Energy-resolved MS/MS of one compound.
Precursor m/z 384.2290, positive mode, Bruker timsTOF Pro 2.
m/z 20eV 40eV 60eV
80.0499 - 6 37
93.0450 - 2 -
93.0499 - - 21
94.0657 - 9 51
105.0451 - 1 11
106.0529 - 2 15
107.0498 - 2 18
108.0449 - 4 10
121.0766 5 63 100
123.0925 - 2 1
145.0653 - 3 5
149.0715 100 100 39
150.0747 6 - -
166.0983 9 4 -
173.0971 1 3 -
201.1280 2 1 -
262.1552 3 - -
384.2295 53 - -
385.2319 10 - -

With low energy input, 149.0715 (C8H9N2O+) is the prominent product ion; with high energy input, 121.0766 (C7H9N2+) is.
Ionization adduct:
[M+H]+
Q: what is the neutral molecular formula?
C22H29N3O3
What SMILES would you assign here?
CCOc1ccc(C2(CNC(=O)c3cn(C)nc3C3CC3)CCOCC2)cc1
